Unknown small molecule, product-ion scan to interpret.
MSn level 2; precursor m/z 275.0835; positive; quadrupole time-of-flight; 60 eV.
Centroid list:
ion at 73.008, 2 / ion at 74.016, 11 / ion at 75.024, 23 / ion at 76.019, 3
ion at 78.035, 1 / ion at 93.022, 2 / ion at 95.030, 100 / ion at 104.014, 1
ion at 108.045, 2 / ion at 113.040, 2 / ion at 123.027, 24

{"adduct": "[M+H]+", "formula": "C14H11FN2O3", "smiles": "COC(=O)c1ccnc(NC(=O)c2ccc(F)cc2)c1"}
